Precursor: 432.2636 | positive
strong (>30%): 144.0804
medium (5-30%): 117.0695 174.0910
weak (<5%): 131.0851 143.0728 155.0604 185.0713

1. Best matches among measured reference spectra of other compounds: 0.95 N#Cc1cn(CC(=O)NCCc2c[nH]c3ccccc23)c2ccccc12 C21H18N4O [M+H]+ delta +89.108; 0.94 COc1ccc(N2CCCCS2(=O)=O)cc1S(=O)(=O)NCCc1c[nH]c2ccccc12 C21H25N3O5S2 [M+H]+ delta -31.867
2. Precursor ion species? [M+H]+
3. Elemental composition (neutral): C27H33N3O2
4. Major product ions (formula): 174.0910 C11H12NO+, 144.0804 C10H10N+, 117.0695 C9H9+
5. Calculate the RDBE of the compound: 13
6. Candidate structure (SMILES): CC(C)CCNC(=O)C1(C)CCc2ccccc2C(=O)N1CCc1c[nH]c2ccccc12
7. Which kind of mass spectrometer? Orbitrap ID-X
8. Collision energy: NCE 60%
